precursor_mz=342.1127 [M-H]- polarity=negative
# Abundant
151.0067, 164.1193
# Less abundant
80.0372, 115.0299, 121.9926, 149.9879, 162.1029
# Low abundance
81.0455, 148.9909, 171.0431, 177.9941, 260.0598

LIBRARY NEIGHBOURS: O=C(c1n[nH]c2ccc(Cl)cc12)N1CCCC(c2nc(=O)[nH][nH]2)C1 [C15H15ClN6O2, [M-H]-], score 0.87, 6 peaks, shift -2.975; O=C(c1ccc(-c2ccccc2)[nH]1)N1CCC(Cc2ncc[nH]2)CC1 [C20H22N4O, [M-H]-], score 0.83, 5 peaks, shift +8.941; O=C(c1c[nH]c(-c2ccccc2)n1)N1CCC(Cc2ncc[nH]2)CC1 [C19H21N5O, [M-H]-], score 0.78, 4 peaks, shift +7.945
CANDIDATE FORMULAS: C17H18ClN5O (0.0 ppm), C12H23FNO7P (+1.0 ppm), C13H19FN5O3P (-2.8 ppm), C11H20ClF2N5O3 (-6.7 ppm); 70 CHNOPSFCl formulas within 10 ppm
FORMULA: C17H18ClN5O
RDBE: 11
GROUPS: amide, benzene ring, piperidine, imidazole, pyrazole, aryl chloride
SMILES: O=C(c1n[nH]c2ccc(Cl)cc12)N1CCC(Cc2ncc[nH]2)CC1
INSTRUMENT: Bruker timsTOF Pro 2
COLLISION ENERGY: 60 eV
CCS: 179.0
